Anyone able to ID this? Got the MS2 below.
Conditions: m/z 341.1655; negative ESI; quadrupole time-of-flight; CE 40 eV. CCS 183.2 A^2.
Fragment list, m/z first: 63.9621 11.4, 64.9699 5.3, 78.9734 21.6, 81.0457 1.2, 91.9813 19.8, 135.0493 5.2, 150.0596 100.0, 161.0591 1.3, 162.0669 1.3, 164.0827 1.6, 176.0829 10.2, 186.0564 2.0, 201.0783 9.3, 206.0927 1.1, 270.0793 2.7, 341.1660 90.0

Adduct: [M-H]-
Formula: C15H26N4O3S
Smiles: O=C1CC(CNS(=O)(=O)CC(C)(C)C)C(c2nccn2C)N1C
